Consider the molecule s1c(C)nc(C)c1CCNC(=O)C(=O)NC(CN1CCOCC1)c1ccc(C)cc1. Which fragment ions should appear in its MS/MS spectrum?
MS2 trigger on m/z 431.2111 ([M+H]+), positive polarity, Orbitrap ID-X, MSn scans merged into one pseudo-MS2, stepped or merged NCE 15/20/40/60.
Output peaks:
91.0543 [18] <C7H7+>
99.0265 [10]
105.0699 [20] <C8H9+>
117.0700 [17] <C9H9+>
119.0856 [65] <C9H11+>
127.0451 [8] <C6H9NS+>
128.0622 [8] <C10H8+>
130.0652 [6] <C9H8N+>
131.0857 [13] <C10H11+>
134.0967 [15] <C9H12N+>
140.0531 [13] <C7H10NS+>
158.0966 [15] <C11H12N+>
183.0590 [30] <C8H11N2OS+>
189.1151 [7] <C12H15NO+>
204.1384 [100] <C13H18NO+>
431.2109 [85] <C22H31N4O3S+>
